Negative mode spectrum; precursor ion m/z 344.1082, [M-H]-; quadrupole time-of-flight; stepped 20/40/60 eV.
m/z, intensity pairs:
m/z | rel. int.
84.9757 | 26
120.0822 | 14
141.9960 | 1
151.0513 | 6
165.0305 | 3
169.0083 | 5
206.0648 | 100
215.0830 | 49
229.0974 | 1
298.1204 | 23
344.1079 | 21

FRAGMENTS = 298.1204 C16H16N3O3-; 215.0830 C12H11N2O2-; 206.0648 C11H12NOS-; 120.0822 C8H10N-; 84.9757 C3HOS-
FORMULA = C17H19N3O3S
RDBE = 10
SMILES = Cc1ccc(NC(=O)C2CSCN2C(=O)c2cc(C)no2)c(C)c1
